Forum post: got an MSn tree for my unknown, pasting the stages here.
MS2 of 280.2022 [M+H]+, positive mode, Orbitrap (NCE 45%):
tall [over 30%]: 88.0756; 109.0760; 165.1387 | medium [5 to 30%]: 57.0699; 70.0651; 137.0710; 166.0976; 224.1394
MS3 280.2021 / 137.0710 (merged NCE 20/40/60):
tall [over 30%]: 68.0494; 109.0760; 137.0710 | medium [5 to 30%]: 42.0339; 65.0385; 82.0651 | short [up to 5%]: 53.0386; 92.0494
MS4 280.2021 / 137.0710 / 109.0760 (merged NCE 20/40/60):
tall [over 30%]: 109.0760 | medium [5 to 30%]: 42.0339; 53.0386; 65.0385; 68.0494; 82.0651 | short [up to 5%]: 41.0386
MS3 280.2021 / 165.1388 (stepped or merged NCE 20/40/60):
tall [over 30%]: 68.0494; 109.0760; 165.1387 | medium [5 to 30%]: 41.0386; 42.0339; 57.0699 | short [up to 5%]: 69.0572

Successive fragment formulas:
C15H26N3O2+, minus C8H17NO gives C7H9N2O+, minus CO gives C6H9N2+
C15H26N3O2+, minus C5H9NO2 gives C10H17N2+
1. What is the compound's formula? C15H25N3O2
2. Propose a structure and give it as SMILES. O=C(Cc1c(C)nn(CC(C)C)c1C)N1CC(C)(O)C1
